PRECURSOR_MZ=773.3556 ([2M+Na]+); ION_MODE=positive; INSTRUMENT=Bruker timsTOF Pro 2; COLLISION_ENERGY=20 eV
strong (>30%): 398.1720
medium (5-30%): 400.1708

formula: C19H26ClN5O
fragments: 398.1720 C19H26ClN5NaO+
